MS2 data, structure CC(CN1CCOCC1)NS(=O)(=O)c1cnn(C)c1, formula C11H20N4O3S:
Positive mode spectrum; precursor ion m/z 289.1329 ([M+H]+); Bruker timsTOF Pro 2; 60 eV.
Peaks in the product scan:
70.0669 7 C4H8N+
72.0816 3 C4H10N+
80.0519 3
81.0459 42 C4H5N2+
82.0662 28 C5H8N+
83.0749 6 C5H9N+
84.0822 46 C5H10N+
86.0611 17 C4H8NO+
88.0767 6 C4H10NO+
95.0619 5 C5H7N2+
97.0410 31
98.0609 22 C5H8NO+
98.0979 14 C6H12N+
100.0765 82 C5H10NO+
112.0767 15 C6H10NO+
113.0845 8
126.0924 10 C7H12NO+
128.1081 100 C7H14NO+
129.0100 4
145.0073 95 C4H5N2O2S+
CCS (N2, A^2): 162.5
